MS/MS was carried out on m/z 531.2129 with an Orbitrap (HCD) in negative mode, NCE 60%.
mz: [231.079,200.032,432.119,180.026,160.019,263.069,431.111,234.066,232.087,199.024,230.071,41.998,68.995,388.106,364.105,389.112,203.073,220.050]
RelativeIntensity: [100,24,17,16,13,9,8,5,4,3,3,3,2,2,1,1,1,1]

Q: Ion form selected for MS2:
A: [M-H]-
Q: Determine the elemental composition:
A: C29H27F3N6O
Q: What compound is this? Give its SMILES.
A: Cc1ccc(C(=O)Nc2ccc(CN3CCN(C)CC3)c(C(F)(F)F)c2)cc1C#Cc1cnc2[nH]ncc2c1
